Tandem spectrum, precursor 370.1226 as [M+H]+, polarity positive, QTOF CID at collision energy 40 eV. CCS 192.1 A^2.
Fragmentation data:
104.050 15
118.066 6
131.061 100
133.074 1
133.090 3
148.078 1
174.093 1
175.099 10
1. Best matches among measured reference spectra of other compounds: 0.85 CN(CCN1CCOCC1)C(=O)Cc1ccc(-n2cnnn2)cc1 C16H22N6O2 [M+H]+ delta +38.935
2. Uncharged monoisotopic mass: 369.1147
3. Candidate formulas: C19H19N3O3S (+1.7 ppm), C12H19F3N5O3P (-6.6 ppm), C15H15N9OS (+8.9 ppm); 102 CHNOPSFCl formulas within 10 ppm
4. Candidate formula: C19H19N3O3S
5. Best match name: 1-acetyl-N-(1H-indol-5-yl)-2-methyl-2,3-dihydro-1H-indole-5-sulfonamide
6. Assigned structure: CC(=O)N1c2ccc(S(=O)(=O)Nc3ccc4[nH]ccc4c3)cc2CC1C
